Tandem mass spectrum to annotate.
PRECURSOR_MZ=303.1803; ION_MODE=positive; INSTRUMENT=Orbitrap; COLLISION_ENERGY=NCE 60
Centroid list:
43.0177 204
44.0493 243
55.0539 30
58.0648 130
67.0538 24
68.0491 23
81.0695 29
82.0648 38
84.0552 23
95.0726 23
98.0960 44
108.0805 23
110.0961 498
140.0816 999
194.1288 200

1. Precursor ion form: [M+H]+
2. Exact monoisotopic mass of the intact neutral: 302.1743
3. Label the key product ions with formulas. 194.1288 C10H16N3O+; 140.0816 C6H10N3O+; 110.0961 C7H12N+; 44.0493 C2H6N+; 43.0177 C2H3O+
4. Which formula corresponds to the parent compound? C16H22N4O2
5. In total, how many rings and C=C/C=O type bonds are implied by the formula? 8
6. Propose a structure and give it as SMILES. Cc1cccc(OCC2CCCN(Cc3noc(C)n3)C2)n1
7. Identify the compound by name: 2-methyl-6-({1-[(5-methyl-1,2,4-oxadiazol-3-yl)methyl]piperidin-3-yl}methoxy)pyridine
